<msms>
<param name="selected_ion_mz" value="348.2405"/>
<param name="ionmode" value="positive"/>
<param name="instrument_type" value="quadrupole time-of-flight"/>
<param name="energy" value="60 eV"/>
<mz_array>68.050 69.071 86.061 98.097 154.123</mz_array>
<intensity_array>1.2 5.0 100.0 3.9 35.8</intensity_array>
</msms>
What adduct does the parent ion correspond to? [M+H]+. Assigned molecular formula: C18H29N5O2. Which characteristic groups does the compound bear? amide, tertiary amine, piperidine, morpholine. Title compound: 4-cyclopentyl-3-{4-[(1H-1,2,4-triazol-1-yl)methyl]piperidine-1-carbonyl}morpholine. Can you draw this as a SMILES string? C(=O)(C1COCCN1C1CCCC1)N1CCC(Cn2cncn2)CC1.
